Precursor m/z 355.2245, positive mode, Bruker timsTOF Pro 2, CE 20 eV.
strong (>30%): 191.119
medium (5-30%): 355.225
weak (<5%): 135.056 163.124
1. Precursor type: [M+H]+
2. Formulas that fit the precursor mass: C19H26N6O (+1.2 ppm), C18H30F4O2 (-2.7 ppm), C15H32ClFN4O2 (-7.2 ppm); 36 CHNOPSFCl formulas within 10 ppm
3. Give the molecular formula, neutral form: C19H26N6O
4. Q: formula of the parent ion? C19H27N6O+
5. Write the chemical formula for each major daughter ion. 191.119 C11H15N2O+
6. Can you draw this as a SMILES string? CC(C)Cn1ncc(C(=O)N2CCN(c3cccnn3)CC2)c1C1CC1
7. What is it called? 3-{4-[5-cyclopropyl-1-(2-methylpropyl)-1H-pyrazole-4-carbonyl]piperazin-1-yl}pyridazine
